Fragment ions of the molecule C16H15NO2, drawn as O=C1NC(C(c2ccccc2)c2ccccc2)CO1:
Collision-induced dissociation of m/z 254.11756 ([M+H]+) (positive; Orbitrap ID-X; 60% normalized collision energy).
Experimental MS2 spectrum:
mz,intensity,formula
91.05434,999,C7H7+
115.05449,830,C9H7+
117.05766,61,C8H7N+
130.06557,86,C9H8N+
132.08105,52,C9H10N+
165.07063,57,C13H9+
178.07848,269,C14H10+
